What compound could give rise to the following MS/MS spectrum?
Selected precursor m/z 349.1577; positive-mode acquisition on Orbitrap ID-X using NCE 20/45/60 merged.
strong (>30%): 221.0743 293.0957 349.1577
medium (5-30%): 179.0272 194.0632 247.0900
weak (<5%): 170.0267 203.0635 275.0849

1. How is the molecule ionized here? [M+H]+
2. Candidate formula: C18H24N2O3S
3. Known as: butyl 2-(7-methyl-4-oxo-5,6,7,8-tetrahydro[1]benzothieno[2,3-d]pyrimidin-3(4H)-yl)propanoate
4. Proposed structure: s1c2c(c3c(=O)n(C(C)C(=O)OCCCC)cnc13)CCC(C)C2
